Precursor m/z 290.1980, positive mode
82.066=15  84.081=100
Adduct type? [M+H]+. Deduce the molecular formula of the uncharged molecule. C15H23N5O. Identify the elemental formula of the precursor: C15H24N5O+. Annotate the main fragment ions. 84.081 C5H10N+, 82.066 C5H8N+. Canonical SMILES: CN1CCCC1C(=O)N1CCC(Nc2cccnn2)CC1. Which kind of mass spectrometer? Bruker timsTOF Pro 2. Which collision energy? 60 eV. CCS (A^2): 163.6.
